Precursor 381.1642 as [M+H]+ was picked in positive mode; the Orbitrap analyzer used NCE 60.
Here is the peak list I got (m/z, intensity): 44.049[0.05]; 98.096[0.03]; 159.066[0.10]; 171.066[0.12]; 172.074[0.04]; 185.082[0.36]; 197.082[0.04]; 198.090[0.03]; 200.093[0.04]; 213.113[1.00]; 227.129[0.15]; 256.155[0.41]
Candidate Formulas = C17H19F3N6O (-0.8 ppm), C20H18F2N6 (+2.2 ppm), C21H26ClFO3 (+3.9 ppm), C12H22F2N8O2S (+3.9 ppm), C13H21N10O2P (-4.6 ppm); 54 CHNOPSFCl formulas within 5 ppm
Formula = C17H19F3N6O
Fragments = 256.155 C14H18N5+; 227.129 C13H15N4+; 213.113 C12H13N4+; 185.082 C10H9N4+; 171.066 C9H7N4+
Name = Upadacitinib
Smiles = CCC1CN(C(=O)NCC(F)(F)F)CC1c1cnc2cnc3[nH]ccc3n12
